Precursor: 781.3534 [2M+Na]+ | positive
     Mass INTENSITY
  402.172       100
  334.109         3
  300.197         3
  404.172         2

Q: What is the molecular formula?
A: C20H29NO4S
Q: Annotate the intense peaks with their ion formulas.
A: 402.172 C20H29NNaO4S+; 334.109 C15H21NNaO4S+
Q: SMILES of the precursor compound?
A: COc1ccc(C2(C(=O)NC(C)CCS(C)(=O)=O)CC3(CCC3)C2)cc1
Q: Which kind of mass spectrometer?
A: Bruker timsTOF Pro 2
Q: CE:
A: 60 eV
Q: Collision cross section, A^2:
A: 279.8
